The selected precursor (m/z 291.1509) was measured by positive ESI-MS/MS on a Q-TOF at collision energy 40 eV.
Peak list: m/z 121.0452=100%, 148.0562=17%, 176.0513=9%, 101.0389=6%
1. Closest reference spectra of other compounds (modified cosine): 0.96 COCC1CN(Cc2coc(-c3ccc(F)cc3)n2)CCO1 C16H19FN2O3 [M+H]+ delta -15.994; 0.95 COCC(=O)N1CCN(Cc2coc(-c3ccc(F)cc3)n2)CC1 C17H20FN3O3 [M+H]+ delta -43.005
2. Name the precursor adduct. [M+H]+
3. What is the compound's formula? C16H19FN2O2
4. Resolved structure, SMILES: CC1(C)COCCN1Cc1coc(-c2ccc(F)cc2)n1
5. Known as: 4-{[2-(4-fluorophenyl)-1,3-oxazol-4-yl]methyl}-3,3-dimethylmorpholine
